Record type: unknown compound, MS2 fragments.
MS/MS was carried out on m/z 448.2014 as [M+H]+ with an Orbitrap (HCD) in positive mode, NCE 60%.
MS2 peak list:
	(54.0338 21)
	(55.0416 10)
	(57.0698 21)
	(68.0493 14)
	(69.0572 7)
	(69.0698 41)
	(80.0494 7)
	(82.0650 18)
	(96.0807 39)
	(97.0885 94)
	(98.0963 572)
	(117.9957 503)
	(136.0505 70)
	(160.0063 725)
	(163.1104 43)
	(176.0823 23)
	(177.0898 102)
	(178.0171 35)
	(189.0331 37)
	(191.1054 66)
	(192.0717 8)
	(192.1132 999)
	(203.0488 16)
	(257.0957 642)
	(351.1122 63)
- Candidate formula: C21H29N5O4S
- Structure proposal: Cc1noc(C)c1S(=O)(=O)N1CCC(COc2ccc3nc(C(C)(C)C)cn3n2)CC1
